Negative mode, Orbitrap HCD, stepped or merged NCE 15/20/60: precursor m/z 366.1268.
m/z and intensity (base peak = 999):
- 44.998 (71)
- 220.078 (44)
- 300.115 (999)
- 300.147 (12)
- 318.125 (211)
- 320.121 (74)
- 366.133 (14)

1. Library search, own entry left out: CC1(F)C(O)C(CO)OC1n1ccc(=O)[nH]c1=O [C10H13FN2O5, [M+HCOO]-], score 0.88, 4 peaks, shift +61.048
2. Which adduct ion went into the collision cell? [M+HCOO]-
3. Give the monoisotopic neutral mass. 321.1289
4. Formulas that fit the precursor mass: C21H20ClN (+0.5 ppm), C16H17F2N3O2 (-0.9 ppm), C19H16FN3O (+2.7 ppm), C9H17F2N9S (-3.0 ppm), C9H14F3N9O (+3.9 ppm); 23 CHNOPSFCl formulas within 5 ppm
5. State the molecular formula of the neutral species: C16H17F2N3O2
6. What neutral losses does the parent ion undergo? CH2O2 (formic acid from the adduct) to 320.121
7. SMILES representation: Cn1cc(NC(=O)C2(c3ccc(F)cc3F)CCOCC2)cn1
